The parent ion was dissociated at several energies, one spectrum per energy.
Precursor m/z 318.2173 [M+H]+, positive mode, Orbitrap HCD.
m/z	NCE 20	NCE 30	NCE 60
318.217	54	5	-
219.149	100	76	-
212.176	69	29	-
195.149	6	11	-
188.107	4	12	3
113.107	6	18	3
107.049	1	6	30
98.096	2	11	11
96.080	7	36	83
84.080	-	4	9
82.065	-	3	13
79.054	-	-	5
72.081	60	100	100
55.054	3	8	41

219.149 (C13H19N2O+) rules the low-energy spectrum, and 72.081 (C4H10N+) rules the high-energy one.
Fragments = 219.149 C13H19N2O+; 212.176 C11H22N3O+; 195.149 C11H19N2O+; 188.107 C12H14NO+; 113.107 C6H13N2+; 107.049 C7H7O+; 98.096 C6H12N+; 96.080 C6H10N+
Formula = C18H27N3O2
Smiles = N1Cc2ccccc2OC2(CCN(C(=O)C(N)C(C)C)CC2)C1
